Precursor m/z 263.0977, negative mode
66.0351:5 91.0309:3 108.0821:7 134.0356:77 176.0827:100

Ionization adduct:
[M-H]-
Formulas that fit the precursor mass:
C6H15F3N4O4 (+1.7 ppm), C12H16N4OS (+1.9 ppm), C11H18ClFN2O2 (+3.4 ppm), C10H21N2O2PS (-4.4 ppm), C7H16F4N4S (+6.8 ppm); 19 CHNOPSFCl formulas within 10 ppm
What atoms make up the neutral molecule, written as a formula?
C12H16N4OS
Precursor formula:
C12H15N4OS-
Output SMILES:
CCc1nnc(NC(=O)c2cccn2C(C)C)s1
MS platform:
Bruker timsTOF Pro 2
Energy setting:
40 eV
Collision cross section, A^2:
165.7
